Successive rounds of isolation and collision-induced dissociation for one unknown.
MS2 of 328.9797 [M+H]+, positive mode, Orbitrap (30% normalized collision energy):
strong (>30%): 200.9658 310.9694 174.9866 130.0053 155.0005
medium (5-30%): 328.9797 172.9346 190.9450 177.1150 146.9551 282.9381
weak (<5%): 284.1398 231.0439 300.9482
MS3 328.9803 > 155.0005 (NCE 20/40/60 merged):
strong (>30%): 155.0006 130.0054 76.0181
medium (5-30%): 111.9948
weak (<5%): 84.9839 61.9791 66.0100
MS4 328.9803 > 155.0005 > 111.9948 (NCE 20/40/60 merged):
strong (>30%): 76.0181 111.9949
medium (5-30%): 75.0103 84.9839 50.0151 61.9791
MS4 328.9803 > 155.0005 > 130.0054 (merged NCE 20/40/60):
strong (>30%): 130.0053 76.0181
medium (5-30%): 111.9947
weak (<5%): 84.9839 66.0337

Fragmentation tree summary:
C11H11BrClN4O+ -(C5H7BrN2)-> C6H4ClN2O+ -(CHNO)-> C5H3ClN+
1. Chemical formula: C11H10BrClN4O
2. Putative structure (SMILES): CCn1ncc(Br)c1C(=O)Nc1ccc(Cl)cn1
